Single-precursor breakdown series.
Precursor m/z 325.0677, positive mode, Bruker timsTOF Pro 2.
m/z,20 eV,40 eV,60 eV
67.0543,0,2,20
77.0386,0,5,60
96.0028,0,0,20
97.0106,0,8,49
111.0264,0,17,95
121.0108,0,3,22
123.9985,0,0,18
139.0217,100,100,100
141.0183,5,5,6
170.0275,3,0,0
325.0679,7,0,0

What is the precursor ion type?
[M+H]+
Empirical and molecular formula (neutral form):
C14H16N2O3S2
Give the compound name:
ethyl 2-{[(3-ethylthiophen-2-yl)formamido]methyl}-1,3-thiazole-4-carboxylate
Candidate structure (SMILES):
c1(CC)ccsc1C(=O)NCc1nc(C(=O)OCC)cs1
